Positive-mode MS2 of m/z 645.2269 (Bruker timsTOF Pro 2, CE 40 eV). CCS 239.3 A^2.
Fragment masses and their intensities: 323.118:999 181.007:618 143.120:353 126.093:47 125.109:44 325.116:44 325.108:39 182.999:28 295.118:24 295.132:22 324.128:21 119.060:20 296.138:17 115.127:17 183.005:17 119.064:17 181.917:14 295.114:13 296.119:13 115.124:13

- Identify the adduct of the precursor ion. [2M+H]+
- Exact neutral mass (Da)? 322.1100
- So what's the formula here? C14H18N4O3S
- Structure, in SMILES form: CN1CCN(S(=O)(=O)c2c[nH]c3ncccc23)C(C)(C)C1=O
- Record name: 1,3,3-trimethyl-4-{1H-pyrrolo[2,3-b]pyridine-3-sulfonyl}piperazin-2-one
